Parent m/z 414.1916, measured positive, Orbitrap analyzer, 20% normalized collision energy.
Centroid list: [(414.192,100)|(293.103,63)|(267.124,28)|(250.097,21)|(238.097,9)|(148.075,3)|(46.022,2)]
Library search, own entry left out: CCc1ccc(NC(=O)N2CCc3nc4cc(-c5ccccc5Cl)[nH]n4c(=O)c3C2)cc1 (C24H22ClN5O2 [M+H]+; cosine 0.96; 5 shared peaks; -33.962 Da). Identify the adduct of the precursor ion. [M+H]+. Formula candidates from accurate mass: C14H29FN5O6P (+0.9 ppm), C21H29F2NO3S (+1.7 ppm), C24H23N5O2 (-2.1 ppm), C17H28F4N3O2P (-2.9 ppm), C16H29F6NO2S (+4.9 ppm); 50 CHNOPSFCl formulas within 5 ppm. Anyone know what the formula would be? C24H23N5O2. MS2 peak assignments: 293.103 C16H13N4O2+, 267.124 C15H15N4O+, 250.097 C15H12N3O+. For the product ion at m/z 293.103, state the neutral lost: C8H11N. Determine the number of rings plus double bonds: 16. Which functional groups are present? urea, benzene ring, pyrazole, pyrimidine. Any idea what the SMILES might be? CCc1cccc(NC(=O)N2CCc3nc4cc(-c5ccccc5)[nH]n4c(=O)c3C2)c1. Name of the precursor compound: N-(3-ethylphenyl)-9-oxo-2-phenyl-1,5,6,9-tetrahydropyrazolo[1,5-a]pyrido[4,3-d]pyrimidine-7(8H)-carboxamide.
